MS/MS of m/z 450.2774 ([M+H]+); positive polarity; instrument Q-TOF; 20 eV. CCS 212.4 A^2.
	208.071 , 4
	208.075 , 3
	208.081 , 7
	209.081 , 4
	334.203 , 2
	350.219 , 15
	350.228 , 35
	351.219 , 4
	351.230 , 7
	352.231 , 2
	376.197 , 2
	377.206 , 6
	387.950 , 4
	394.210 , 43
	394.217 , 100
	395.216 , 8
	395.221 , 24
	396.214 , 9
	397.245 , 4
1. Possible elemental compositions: C24H39N3O3S (-2.4 ppm), C24H36FN3O4 (+2.5 ppm), C20H35N9OS (+3.6 ppm), C21H40ClF4NO2 (+3.9 ppm), C17H33F2N9O3 (+6.0 ppm); 71 CHNOPSFCl formulas within 10 ppm
2. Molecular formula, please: C24H36FN3O4
3. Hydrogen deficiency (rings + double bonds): 8
4. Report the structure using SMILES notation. CC(C)(C)OC(=O)NCC1CCC(CNC(=O)c2ccc(N3CCOCC3)c(F)c2)CC1
5. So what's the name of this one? tert-butyl N-{[(1r,4r)-4-({[3-fluoro-4-(morpholin-4-yl)phenyl]formamido}methyl)cyclohexyl]methyl}carbamate
